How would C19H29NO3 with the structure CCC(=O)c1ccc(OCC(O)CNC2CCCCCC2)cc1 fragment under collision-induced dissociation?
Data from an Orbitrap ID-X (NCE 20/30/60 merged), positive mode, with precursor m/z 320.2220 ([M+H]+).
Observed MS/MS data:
Abundant (over 30%): 320.2216 [C19H30NO3+] / 224.1280 [C12H18NO3+] / 55.0541 [C4H7+] | Less abundant (5 to 30%): 57.0334 [C3H5O+] / 151.0752 [C9H11O2+] / 74.0598 [C3H8NO+] / 56.0494 [C3H6N+] / 97.1010 [C7H13+]
